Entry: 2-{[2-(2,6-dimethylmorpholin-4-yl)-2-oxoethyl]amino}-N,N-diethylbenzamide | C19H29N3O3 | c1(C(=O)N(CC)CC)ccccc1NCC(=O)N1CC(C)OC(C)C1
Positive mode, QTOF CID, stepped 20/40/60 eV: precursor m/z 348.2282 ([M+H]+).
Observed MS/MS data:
77.0394:136 "C6H5+"
86.0607:54 "C4H8NO+"
91.0550:25 "C7H7+"
98.0970:37 "C6H12N+"
104.0502:60 "C7H6N+"
105.0341:87 "C7H5O+"
106.0658:48 "C7H8N+"
114.0920:35 "C6H12NO+"
116.0502:38 "C8H6N+"
116.1075:21 "C6H14NO+"
128.1075:167 "C7H14NO+"
132.0449:999 "C8H6NO+"
134.0606:517 "C8H8NO+"
144.0814:51 "C10H10N+"
205.1340:34 "C12H17N2O+"
247.1447:548 "C14H19N2O2+"
275.1399:874 "C15H19N2O3+"
348.2291:180 "C19H30N3O3+"
CCS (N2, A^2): 189.2
